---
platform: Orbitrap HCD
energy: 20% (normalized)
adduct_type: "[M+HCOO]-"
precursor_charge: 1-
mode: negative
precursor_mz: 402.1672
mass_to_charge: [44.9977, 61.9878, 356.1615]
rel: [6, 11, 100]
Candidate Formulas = C19H23N3O4 (+0.4 ppm), C11H25ClFN7O3 (-0.4 ppm), C14H26F3N3O2S (-2.2 ppm), C11H27N5O6S (+2.2 ppm); 27 CHNOPSFCl formulas within 5 ppm
Formula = C19H23N3O4
Precursor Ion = C20H24N3O6-
Fragments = 356.1615 C19H22N3O4-, 44.9977 CHO2-
Groups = carboxylic acid, amide, methoxy, benzene ring, pyrazole
Smiles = COc1ccccc1-c1nn(C)cc1C(=O)NC1CCC(C(=O)O)CC1
